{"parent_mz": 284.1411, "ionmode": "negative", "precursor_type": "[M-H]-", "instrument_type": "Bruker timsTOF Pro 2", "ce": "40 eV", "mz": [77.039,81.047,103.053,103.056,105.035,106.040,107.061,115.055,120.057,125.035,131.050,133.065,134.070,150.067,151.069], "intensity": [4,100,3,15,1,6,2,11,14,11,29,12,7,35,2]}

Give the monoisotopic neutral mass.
285.1477
Assign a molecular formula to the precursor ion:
C16H18N3O2-
What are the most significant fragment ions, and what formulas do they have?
150.067 C7H8N3O-; 131.050 C9H7O-; 81.047 C4H5N2-
Which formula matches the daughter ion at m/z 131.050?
C9H7O-
Loss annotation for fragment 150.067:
C9H10O
Molecular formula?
C16H19N3O2
What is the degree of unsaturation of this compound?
9
Functional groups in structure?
amide; benzene ring; morpholine; pyrazole
Putative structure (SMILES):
Cc1c[nH]nc1C(=O)N1CCOCC1Cc1ccccc1
